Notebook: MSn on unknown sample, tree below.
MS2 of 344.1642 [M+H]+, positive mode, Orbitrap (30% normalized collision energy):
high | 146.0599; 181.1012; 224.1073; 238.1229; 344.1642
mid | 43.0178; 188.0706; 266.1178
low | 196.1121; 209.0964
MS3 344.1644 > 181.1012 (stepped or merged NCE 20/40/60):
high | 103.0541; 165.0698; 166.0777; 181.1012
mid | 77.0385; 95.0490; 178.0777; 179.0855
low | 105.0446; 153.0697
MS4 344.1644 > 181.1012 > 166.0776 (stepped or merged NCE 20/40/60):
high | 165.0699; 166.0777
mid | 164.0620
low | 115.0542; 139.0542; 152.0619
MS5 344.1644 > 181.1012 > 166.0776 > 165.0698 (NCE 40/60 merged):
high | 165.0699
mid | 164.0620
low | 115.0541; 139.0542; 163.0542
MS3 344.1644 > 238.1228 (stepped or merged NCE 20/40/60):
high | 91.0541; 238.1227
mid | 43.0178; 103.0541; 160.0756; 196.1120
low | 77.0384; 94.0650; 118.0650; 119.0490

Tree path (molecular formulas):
C23H22NO2+ -(C9H9NO2)-> C14H13+ -(CH3)-> C13H10+ -(H)-> C13H9+
C23H22NO2+ -(C7H6O)-> C16H16NO+
Question: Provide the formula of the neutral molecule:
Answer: C23H21NO2
Question: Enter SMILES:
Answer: CC(=O)c1cccc(NC(=O)C(C)(c2ccccc2)c2ccccc2)c1
